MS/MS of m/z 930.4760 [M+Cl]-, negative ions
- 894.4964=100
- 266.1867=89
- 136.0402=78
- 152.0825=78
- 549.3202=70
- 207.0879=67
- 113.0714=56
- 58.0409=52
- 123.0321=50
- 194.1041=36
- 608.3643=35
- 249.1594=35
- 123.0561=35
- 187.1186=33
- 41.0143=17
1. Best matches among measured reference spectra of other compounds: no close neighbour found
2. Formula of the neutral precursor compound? C47H65N11O7
3. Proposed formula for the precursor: C47H65ClN11O7-
4. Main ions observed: 894.4964 C47H64N11O7-; 58.0409 CH4N3-; 41.0143 CHN2-
5. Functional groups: amide, lactam, guanidine, benzene ring, indole, pyrrolidine
6. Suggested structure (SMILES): CC(=O)NC(Cc1ccccc1)C(=O)NC1CCCNC(=O)C(CCCN=C(N)N)NC(=O)C(Cc2c[nH]c3ccccc23)NC(=O)C(CC2CCCCC2)NC(=O)C2CCCN2C1=O
7. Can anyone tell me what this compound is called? PMX-53
8. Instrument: Orbitrap ID-X, MSn scans merged into one pseudo-MS2
9. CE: NCE 20/30/40/60 merged
